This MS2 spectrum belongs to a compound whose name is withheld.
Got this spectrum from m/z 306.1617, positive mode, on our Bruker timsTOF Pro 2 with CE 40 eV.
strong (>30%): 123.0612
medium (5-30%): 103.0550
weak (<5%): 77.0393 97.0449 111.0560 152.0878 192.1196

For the [M+H]+ case the neutral comes to 306.1617 - 1.0073 = 305.1544 Da.
Accurate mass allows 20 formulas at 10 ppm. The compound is C16H20FN3O2 (+1.5 ppm, 8 rings plus double bonds).
Which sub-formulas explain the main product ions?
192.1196 C12H15FN+, loss of C4H6N2O2
123.0612 C8H8F+, loss of C8H13N3O2
Substructure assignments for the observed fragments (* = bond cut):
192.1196 *C1CN(Cc2cccc(C)c2F)CC1*
123.0612 *Cc1cccc(C)c1F
In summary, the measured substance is Cc1cccc(CN2CC(O)C(Oc3cnn(C)c3)C2)c1F, of composition C16H20FN3O2.
